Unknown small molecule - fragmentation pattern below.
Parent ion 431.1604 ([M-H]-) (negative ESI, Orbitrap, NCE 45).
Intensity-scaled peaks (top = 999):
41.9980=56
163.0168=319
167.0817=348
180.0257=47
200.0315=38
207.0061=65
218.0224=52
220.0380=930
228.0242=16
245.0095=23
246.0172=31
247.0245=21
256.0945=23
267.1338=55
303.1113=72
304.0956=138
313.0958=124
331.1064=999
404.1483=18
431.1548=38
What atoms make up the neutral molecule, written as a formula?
C20H24F4N2O4
Enter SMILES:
FC(F)(F)c1cc(C(=O)CNC(=O)C2CCN(C(=O)OC(C)(C)C)CC2)ccc1F
